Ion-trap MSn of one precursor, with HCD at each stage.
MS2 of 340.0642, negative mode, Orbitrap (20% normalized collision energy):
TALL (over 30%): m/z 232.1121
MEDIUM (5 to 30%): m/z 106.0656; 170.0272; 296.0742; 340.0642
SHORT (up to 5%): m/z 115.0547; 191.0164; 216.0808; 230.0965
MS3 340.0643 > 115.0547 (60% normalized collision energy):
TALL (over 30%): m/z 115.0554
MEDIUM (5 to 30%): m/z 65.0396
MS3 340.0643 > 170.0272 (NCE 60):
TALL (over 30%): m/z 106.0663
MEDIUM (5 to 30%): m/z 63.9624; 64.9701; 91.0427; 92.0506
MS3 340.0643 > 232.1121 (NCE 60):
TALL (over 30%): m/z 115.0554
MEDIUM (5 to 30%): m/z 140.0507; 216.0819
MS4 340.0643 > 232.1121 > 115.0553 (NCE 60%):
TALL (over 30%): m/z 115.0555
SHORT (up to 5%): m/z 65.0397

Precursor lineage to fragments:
C18H14NO4S- -(C11H6O2)-> C7H8NO2S-
Identify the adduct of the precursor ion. [M-H]-. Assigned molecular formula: C18H15NO4S. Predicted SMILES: CN(c1ccccc1C(=O)O)S(=O)(=O)c1cccc2ccccc12.
